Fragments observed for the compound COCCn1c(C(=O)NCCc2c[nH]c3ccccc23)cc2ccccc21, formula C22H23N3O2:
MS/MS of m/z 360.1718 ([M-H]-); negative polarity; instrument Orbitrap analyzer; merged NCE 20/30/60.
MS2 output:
<peak_mz>41.998 116.050 185.071 328.143 360.169</peak_mz>
<rel>28 60 100 38 11</rel>
<ann>"CNO-" "C8H6N-" "C11H9N2O-" "C21H18N3O-" "C22H22N3O2-"</ann>
